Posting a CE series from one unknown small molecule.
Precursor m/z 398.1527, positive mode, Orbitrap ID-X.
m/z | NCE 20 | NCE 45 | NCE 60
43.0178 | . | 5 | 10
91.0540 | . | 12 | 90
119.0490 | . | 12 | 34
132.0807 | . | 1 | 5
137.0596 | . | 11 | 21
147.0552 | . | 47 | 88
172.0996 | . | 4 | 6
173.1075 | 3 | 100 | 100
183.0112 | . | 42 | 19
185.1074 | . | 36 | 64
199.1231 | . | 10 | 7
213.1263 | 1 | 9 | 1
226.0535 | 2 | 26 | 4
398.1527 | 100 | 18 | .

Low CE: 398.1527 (C21H24N3O3S+) most intense. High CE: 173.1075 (C11H13N2+) most intense.
What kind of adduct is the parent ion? [M+H]+
Neutral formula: C21H23N3O3S
SMILES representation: CC(=O)c1ccc(S(=O)(=O)NCCn2nc(C)c(-c3ccccc3)c2C)cc1
